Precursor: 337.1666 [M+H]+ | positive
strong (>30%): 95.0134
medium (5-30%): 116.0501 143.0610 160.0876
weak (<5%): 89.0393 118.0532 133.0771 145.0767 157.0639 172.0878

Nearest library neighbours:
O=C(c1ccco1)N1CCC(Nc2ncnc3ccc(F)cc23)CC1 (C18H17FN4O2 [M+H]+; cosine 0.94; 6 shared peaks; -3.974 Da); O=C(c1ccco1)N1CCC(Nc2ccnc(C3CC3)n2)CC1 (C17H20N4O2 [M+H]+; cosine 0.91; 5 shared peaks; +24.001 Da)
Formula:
C19H20N4O2
Label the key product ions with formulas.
160.0876 C9H10N3+; 143.0610 C9H7N2+; 95.0134 C5H3O2+
Which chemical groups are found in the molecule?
amide, benzene ring, piperidine, furan, pyrimidine
Connectivity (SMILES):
Cc1ccc2ncnc(NC3CCN(C(=O)c4ccco4)CC3)c2c1
Which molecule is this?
N-[1-(furan-2-carbonyl)piperidin-4-yl]-6-methylquinazolin-4-amine
Instrument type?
Bruker timsTOF Pro 2
CE:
60 eV
Collision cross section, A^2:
177.2
